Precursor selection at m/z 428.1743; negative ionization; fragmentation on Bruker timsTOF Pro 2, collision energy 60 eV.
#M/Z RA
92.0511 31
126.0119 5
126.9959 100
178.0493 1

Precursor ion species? [M-H]-. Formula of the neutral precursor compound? C23H28ClN3O3. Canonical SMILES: CC(C)(Oc1ccc(Cl)cc1)C(=O)NC1CCN(CC(=O)Nc2ccccc2)CC1. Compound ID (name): 2-(4-chlorophenoxy)-2-methyl-N-{1-[(phenylcarbamoyl)methyl]piperidin-4-yl}propanamide.
